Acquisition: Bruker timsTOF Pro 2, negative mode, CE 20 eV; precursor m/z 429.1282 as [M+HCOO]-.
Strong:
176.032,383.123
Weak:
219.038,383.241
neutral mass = 384.1297
fragments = 383.123 C18H18F3N2O4-; 219.038 C8H6F3N2O2-; 176.032 C7H5F3NO-
formula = C18H19F3N2O4
rdbe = 9
groups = methoxy, urea, benzene ring, trifluoromethyl
smiles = COc1ccc(CCNC(=O)Nc2ccc(OC(F)(F)F)cc2)cc1OC
